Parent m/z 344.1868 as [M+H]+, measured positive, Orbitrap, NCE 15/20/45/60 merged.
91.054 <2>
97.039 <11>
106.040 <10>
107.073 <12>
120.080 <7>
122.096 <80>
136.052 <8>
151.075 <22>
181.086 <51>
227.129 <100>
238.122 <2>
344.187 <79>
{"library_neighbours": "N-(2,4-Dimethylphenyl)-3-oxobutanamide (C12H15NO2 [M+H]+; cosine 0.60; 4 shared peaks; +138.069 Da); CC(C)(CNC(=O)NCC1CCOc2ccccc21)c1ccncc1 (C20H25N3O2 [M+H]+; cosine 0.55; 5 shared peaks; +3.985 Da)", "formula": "C21H21N5", "fragments": "122.096 C8H12N+; 120.080 C8H10N+; 107.073 C7H9N+", "smiles": "Cc1ccc(Nc2c(-c3ccc(N(C)C)cc3)nc3ncccn23)cc1"}
